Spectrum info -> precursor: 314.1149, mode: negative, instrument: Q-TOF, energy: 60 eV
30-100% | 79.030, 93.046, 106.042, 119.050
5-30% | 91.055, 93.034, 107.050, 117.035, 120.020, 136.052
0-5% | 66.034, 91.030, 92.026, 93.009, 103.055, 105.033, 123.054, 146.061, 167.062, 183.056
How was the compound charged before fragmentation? [M-H]-
Formula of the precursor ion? C16H16N3O4-
Fragment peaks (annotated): 136.052 C6H6N3O-, 120.020 C5H2N3O-, 119.050 C8H7O-, 117.035 C8H5O-, 107.050 C7H7O-, 106.042 C5H4N3-, 93.046 C5H5N2-, 79.030 C4H3N2-
Deduce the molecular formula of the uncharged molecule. C16H17N3O4
Anyone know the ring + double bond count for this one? 10
Structure, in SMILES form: COc1ccccc1CCN(C)C(=O)c1cnc(C(=O)O)cn1
Proposed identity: 5-{[2-(2-methoxyphenyl)ethyl](methyl)carbamoyl}pyrazine-2-carboxylic acid
